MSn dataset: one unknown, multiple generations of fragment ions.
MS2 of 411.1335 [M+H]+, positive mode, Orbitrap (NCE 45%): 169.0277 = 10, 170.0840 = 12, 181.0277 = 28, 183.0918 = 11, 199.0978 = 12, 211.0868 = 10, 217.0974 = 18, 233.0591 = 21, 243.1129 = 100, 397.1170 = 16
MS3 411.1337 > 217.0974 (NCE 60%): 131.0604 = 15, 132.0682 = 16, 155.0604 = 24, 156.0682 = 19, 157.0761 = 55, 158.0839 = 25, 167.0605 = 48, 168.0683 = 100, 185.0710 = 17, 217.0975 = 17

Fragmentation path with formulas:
C20H20ClN6O2+ -(C8H7ClN4)-> C12H13N2O2+
{"formula": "C20H19ClN6O2", "smiles": "COC(=O)c1ccc2nc(C3CCN(c4ncnc5[nH]cc(Cl)c45)CC3)[nH]c2c1"}
